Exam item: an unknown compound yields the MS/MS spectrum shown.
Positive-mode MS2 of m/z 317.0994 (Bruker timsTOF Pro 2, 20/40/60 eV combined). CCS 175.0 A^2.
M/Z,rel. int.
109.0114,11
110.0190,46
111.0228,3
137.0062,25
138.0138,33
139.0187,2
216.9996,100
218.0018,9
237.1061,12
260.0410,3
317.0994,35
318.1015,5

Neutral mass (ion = [M+H]+): 317.0994 - 1.0073 = 316.0921 Da.
formula_candidates=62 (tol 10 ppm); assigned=C13H20N2O3S2; error=+1.9 ppm; rdbe=5
So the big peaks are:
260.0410 C10H14NO3S2+, loss of C3H7N
237.1061 C12H17N2OS+, loss of CH4O2S
216.9996 C8H9O3S2+, loss of C5H12N2
138.0138 C7H6OS+, loss of C6H15N2O2S
137.0062 C7H5OS+, loss of C6H16N2O2S
110.0190 C6H6S+, loss of C7H15N2O3S
109.0114 C6H5S+, loss of C7H16N2O3S
Fragment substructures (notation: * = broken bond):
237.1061 *Cc1cc(C(=O)N2CCNC(C)C2)sc1C
216.9996 *C(=O)c1cc(CS(C)(=O)=O)c(C)s1
138.0138 *Cc1cc(C(*)=O)sc1C
137.0062 *Cc1cc(C(*)=O)sc1C
It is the C13H20N2O3S2 compound drawn as Cc1sc(C(=O)N2CCNC(C)C2)cc1CS(C)(=O)=O.
